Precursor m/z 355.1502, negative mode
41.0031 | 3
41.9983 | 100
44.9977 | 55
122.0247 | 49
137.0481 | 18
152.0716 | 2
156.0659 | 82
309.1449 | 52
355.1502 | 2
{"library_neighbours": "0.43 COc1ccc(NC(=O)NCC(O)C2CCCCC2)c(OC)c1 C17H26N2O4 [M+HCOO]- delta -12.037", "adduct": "[M+HCOO]-", "candidate_formulas": "C9H23N6O4P (+0.5 ppm), C13H24F2N2O2S (-2.1 ppm), C15H22N2O5 (-2.8 ppm), C11H18F4N6 (-2.9 ppm); 12 CHNOPSFCl formulas within 5 ppm", "formula": "C15H22N2O5", "diagnostic_ions": "41.9983 = cyanate", "smiles": "COc1ccc(NC(=O)NCC2(O)CCOCC2)c(OC)c1", "instrument": "Orbitrap ID-X, MSn scans merged into one pseudo-MS2", "collision_energy": "NCE 15/20/40/60 merged"}
